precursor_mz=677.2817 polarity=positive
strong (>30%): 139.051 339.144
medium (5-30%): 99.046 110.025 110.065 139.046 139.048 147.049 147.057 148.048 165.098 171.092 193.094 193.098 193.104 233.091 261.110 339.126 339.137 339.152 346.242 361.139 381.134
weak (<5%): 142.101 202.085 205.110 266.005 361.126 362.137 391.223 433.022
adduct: [2M+H]+
neutral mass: 338.1379
formula: C18H18N4O3
smiles: Cc1cc(C(=O)N2CCC(n3cnc4ccccc4c3=O)CC2)no1
name: 3-[1-(5-methyl-1,2-oxazole-3-carbonyl)piperidin-4-yl]-3,4-dihydroquinazolin-4-one
instrument: Bruker timsTOF Pro 2
collision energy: stepped 20/40/60 eV
